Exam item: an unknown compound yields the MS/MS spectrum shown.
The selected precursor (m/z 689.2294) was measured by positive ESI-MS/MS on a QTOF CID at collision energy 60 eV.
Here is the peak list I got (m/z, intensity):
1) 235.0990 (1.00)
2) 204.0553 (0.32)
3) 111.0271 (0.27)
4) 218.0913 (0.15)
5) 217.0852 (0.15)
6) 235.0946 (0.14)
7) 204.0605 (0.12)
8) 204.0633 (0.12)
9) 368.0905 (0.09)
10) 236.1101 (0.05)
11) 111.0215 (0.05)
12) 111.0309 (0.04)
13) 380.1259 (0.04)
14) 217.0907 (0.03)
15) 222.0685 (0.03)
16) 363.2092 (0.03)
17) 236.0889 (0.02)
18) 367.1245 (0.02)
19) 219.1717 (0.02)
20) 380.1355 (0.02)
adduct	[2M+H]+
formula	C17H17FN4OS
groups	amide, benzene ring, thiophene, aryl fluoride
smiles	Cc1nc(C(=O)N(C)C(C)c2cccs2)nn1-c1ccc(F)cc1
